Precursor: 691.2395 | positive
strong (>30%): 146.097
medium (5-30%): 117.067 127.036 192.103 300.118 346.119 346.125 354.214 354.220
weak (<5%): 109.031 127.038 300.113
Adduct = [2M+H]+
Neutral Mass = 345.1176
Formula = C19H17F2NO3
Rdbe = 11
Groups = carboxylic acid, amide, benzene ring, pyrrolidine, aryl fluoride
Smiles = O=C(Cc1cc(F)ccc1F)N1CCC(C(=O)O)(c2ccccc2)C1
Instrument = Bruker timsTOF Pro 2
Collision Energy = 60 eV
Ccs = 256.5
